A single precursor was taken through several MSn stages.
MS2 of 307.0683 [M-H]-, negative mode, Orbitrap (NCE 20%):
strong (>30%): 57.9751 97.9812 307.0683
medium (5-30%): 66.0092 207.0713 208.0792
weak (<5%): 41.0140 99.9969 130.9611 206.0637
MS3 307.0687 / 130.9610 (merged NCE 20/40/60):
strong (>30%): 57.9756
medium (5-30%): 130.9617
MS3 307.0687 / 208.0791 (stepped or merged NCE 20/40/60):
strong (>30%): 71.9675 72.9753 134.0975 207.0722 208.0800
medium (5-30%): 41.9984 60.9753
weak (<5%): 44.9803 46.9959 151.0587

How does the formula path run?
C13H15N4OS2-, minus C11H14NO gives C2HN3S2-
C13H15N4OS2-, minus C2HN3S gives C11H14NOS-
- Empirical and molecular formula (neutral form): C13H16N4OS2
- Annotation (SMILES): CCc1cccc(C)c1NC(=O)CSc1nnc(N)s1
- Putative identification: 2-[(5-amino-1,3,4-thiadiazol-2-yl)sulfanyl]-N-(2-ethyl-6-methylphenyl)acetamide
